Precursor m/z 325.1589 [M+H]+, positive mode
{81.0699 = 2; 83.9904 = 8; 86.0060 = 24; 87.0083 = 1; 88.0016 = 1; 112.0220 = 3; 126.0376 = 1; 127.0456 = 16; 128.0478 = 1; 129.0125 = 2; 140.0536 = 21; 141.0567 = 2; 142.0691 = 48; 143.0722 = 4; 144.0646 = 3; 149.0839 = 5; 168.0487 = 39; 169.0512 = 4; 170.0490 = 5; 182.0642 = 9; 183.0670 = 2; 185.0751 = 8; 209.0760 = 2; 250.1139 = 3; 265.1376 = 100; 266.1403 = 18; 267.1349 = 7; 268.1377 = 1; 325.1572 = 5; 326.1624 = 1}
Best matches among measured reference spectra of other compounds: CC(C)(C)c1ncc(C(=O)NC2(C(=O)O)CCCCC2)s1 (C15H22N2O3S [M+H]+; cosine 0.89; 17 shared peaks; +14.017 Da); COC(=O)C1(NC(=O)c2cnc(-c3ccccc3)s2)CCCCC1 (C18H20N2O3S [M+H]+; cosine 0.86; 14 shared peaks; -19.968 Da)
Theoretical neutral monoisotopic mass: 324.1508
Composition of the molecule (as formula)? C16H24N2O3S
Which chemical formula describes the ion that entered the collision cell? C16H25N2O3S+
Annotate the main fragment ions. 265.1376 C14H21N2OS+; 168.0487 C8H10NOS+; 142.0691 C7H12NS+; 140.0536 C7H10NS+; 86.0060 C3H4NS+
Rings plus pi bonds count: 6
Detected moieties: ester, amide, methoxy, thiazole
Enter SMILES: COC(=O)C1(NC(=O)c2cnc(C(C)(C)C)s2)CCCCC1
Which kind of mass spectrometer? Bruker timsTOF Pro 2
Collision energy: 40 eV
Collision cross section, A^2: 185.8
